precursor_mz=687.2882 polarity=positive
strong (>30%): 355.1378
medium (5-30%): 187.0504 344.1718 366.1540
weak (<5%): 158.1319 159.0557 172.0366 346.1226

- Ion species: [2M+Na]+
- Elemental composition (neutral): C16H20N4O4
- Which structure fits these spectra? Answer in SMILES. Cc1noc(C2C(C)OCCN2C(=O)Cn2cccc(C)c2=O)n1
- MS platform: Bruker timsTOF Pro 2
- Energy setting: stepped 20/40/60 eV
- CCS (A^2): 243.1
